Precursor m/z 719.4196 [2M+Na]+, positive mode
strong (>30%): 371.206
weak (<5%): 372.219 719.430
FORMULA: C18H28N4O3
PRECURSOR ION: C36H56N8NaO6+
INSTRUMENT: Bruker timsTOF Pro 2
COLLISION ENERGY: 20/40/60 eV combined
CCS: 285.4
